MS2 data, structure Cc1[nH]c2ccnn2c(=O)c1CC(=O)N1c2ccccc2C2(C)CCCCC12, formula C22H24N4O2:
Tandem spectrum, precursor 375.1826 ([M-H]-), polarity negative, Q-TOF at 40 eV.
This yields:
132.046	7	C8H6NO-
160.052	54	C8H6N3O-
186.129	12	C13H16N-
188.046	100	C9H6N3O2-
375.184	3	C22H23N4O2-
CCS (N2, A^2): 187.5
